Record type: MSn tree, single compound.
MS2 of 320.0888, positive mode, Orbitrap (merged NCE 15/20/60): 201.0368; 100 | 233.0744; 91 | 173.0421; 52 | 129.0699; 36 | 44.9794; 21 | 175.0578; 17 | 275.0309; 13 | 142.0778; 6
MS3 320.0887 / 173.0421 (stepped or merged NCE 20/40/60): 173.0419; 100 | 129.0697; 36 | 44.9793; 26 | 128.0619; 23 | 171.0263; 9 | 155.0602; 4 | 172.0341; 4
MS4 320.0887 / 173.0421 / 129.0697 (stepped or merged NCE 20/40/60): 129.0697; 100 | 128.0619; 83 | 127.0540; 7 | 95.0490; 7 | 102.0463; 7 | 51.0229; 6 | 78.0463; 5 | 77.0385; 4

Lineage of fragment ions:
C15H18N3OS2+, minus C4H9N3OS gives C11H9S+, minus CS gives C10H9+
- Adduct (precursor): [M+H]+
- Deduce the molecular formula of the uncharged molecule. C15H17N3OS2
- What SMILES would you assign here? CCNC(=S)NNC(=O)c1csc(C)c1-c1ccccc1
